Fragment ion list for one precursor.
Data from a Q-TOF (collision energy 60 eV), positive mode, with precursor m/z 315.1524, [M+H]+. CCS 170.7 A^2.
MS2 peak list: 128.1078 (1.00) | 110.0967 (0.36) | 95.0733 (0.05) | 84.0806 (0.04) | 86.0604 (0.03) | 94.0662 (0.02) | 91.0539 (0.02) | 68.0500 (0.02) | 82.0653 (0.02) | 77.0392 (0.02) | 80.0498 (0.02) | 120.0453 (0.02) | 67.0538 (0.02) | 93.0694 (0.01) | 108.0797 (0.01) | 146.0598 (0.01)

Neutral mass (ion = [M+H]+): 315.1524 - 1.0073 = 314.1451 Da.
formula_candidates=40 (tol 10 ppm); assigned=C15H20F2N2O3; error=+2.9 ppm; rdbe=6
With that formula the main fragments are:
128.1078 C7H14NO+, loss of C8H7F2NO2
110.0967 C7H12N+, loss of C8H9F2NO3
95.0733 C6H9N+, loss of C9H12F2NO3
86.0604 C4H8NO+, loss of C11H13F2NO2
84.0806 C5H10N+, loss of C10H11F2NO3
Structural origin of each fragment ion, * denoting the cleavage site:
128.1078 *C(C)N1CC(C)C(O)C1
110.0967 *C1CN(C(*)C)CC1C
86.0604 *C1CN(*)CC1O
84.0806 *C1CN(*)CC1C
Structure: CC1CN(C(C)C(=O)Nc2ccccc2OC(F)F)CC1O (C15H20F2N2O3).
